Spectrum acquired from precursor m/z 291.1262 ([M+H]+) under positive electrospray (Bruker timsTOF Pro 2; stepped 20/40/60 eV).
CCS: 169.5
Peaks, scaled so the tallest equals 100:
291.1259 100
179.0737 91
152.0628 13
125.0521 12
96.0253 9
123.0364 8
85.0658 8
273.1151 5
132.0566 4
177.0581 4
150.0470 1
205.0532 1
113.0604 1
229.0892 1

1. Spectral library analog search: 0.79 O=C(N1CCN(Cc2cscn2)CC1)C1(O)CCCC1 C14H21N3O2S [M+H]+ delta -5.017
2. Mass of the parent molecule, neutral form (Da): 290.1179
3. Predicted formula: C14H15FN4O2
4. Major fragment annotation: 179.0737 C8H8FN4+, 96.0253 C5H3FN+, 85.0658 C5H9O+
5. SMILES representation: O=C(Nc1cnn(-c2ncccc2F)c1)C1CCOCC1
